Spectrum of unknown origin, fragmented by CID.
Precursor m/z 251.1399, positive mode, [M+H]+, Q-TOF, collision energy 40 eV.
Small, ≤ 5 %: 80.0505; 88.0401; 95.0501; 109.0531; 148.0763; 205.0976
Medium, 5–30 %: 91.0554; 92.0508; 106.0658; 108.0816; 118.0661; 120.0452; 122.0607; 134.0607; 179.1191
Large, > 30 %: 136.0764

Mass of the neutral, [M+H]+ basis: 251.1399 - 1.0073 = 250.1326 Da
Candidates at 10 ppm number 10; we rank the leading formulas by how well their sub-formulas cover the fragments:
C13H18N2O3 +3.5 ppm, 100%
C7H19N6O2P +7.6 ppm, 78%
C11H15FN6 -6.4 ppm, 24%
C8H19ClN6O +6.9 ppm, 16%
C10H19FN2O4 -1.0 ppm, 13%
Highest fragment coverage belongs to C13H18N2O3, which deviates by +3.5 ppm and has RDBE 6.
Annotated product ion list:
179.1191 C10H15N2O+, loss of C3H4O2
136.0764 C8H10NO+, loss of C5H9NO2
120.0452 C7H6NO+, loss of C6H13NO2
118.0661 C8H8N+, loss of C5H11NO3
92.0508 C6H6N+, loss of C7H13NO3
Suggested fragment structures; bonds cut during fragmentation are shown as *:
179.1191 *N1CCN(c2ccccc2O)CC1
Record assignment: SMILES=O(CC)C(=O)N1CCN(c2ccccc2O)CC1; formula=C13H18N2O3
